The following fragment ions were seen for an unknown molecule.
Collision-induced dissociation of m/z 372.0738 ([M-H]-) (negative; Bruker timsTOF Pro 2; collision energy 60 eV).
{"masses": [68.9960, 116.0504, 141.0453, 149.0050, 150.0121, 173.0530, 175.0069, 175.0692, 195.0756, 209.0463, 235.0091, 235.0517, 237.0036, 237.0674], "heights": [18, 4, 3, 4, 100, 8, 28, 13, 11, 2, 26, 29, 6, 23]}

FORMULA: C16H15ClF3N3O2
NAME: 1-(3-chloro-1H-indole-2-carbonyl)-N-(2,2,2-trifluoroethyl)pyrrolidine-2-carboxamide
SMILES: O=C(NCC(F)(F)F)C1CCCN1C(=O)c1[nH]c2ccccc2c1Cl
